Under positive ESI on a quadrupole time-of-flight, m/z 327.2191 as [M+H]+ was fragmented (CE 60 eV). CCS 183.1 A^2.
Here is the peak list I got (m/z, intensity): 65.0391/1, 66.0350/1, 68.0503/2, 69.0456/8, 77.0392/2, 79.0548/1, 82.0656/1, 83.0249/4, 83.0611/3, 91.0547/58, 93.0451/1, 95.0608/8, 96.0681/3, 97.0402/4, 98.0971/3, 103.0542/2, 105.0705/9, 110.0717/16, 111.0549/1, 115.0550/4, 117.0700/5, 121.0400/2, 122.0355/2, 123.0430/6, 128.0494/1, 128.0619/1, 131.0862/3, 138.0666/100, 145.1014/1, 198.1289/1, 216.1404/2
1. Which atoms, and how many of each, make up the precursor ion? C19H27N4O+
2. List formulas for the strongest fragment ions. 138.0666 C6H8N3O+; 110.0717 C5H8N3+; 105.0705 C8H9+; 91.0547 C7H7+; 69.0456 C3H5N2+
3. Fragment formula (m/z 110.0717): C5H8N3+
4. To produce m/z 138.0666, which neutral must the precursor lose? C13H19N
5. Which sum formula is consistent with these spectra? C19H26N4O
6. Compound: N-(1,4-dimethyl-1H-pyrazol-5-yl)-4,4-dimethyl-3-phenylpiperidine-1-carboxamide
7. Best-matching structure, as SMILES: n1(C)ncc(C)c1NC(=O)N1CCC(C)(C)C(c2ccccc2)C1
